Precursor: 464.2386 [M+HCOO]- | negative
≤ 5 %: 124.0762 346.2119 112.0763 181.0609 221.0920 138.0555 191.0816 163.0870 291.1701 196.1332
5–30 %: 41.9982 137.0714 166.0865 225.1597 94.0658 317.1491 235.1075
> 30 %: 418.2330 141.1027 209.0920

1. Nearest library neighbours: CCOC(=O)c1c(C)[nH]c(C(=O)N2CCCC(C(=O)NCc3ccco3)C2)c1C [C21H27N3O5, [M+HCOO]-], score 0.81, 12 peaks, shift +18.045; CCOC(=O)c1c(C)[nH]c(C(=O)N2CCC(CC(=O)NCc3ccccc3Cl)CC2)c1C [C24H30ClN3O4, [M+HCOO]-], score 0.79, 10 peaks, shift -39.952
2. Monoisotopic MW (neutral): 419.2420
3. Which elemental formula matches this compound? C22H33N3O5
4. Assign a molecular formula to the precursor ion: C23H34N3O7-
5. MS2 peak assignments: 418.2330 C22H32N3O5-, 209.0920 C10H13N2O3-, 141.1027 C7H13N2O-
6. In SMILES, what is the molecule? CCOC(=O)c1c(C)[nH]c(C(=O)N2CCC(CC(=O)NCC3CCCO3)CC2)c1C
7. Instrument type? Orbitrap ID-X, MSn scans merged into one pseudo-MS2
8. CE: merged NCE 15/20/40/60
